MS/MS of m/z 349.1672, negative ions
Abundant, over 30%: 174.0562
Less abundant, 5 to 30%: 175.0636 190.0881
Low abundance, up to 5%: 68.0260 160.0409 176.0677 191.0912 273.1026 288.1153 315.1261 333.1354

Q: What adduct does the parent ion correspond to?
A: [M-H]-
Q: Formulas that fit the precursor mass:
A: C20H22N4O2 (+0.6 ppm), C15H22F4N4O (+4.3 ppm), C16H30O6S (-5.2 ppm); 47 CHNOPSFCl formulas within 10 ppm
Q: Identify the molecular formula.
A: C20H22N4O2
Q: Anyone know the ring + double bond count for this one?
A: 12
Q: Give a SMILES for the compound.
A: Oc1ccc(C(C)(C)C)cc1NC(=O)c1cccc(Cn2cncn2)c1
Q: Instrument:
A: Bruker timsTOF Pro 2
Q: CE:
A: 60 eV
Q: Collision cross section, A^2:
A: 196.7
